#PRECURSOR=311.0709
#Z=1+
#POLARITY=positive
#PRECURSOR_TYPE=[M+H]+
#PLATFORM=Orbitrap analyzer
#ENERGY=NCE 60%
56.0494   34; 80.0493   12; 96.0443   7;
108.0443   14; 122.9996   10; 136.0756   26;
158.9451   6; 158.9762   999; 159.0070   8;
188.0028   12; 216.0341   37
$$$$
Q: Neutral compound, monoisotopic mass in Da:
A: 310.0640
Q: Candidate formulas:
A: C16H13F3OS (-1.0 ppm), C15H16Cl2N2O (-1.1 ppm), C8H15ClF4N4S (-1.9 ppm), C13H11F5O3 (+2.5 ppm), C19H12F2S (+2.7 ppm); 38 CHNOPSFCl formulas within 5 ppm
Q: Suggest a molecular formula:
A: C15H16Cl2N2O
Q: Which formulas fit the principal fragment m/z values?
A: 216.0341 C10H12Cl2N+; 158.9762 C7H5Cl2+; 56.0494 C3H6N+
Q: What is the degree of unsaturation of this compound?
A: 8
Q: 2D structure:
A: Clc1cccc(CNCCCOc2ccccn2)c1Cl
